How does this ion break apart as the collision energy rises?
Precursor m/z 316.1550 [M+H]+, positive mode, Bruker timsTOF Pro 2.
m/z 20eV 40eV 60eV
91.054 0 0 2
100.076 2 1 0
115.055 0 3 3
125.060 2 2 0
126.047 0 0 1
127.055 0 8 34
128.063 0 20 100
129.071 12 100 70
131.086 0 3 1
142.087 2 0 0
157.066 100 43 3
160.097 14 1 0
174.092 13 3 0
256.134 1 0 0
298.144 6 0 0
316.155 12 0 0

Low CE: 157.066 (C11H9O+) most intense. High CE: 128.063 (C10H8+) most intense.
1. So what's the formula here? C18H21NO4
2. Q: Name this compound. 2-(4-{1H,1aH,6H,6aH-cyclopropa[a]indene-1-amido}oxan-4-yl)acetic acid
3. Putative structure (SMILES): O=C(O)CC1(NC(=O)C2C3Cc4ccccc4C32)CCOCC1
